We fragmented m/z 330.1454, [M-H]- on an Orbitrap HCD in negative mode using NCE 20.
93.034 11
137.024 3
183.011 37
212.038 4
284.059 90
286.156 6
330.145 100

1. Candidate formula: C17H21N3O4
2. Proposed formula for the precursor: C17H20N3O4-
